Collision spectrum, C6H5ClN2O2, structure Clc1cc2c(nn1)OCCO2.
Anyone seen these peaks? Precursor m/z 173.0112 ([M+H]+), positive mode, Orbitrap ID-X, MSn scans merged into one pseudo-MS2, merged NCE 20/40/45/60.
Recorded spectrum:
BIG PEAKS (above 30% of base peak): 146.9955 173.0113. MID-SIZE PEAKS (5-30%): 72.9838 73.9791 128.9849. SMALL PEAKS (below 5%): 119.0007.
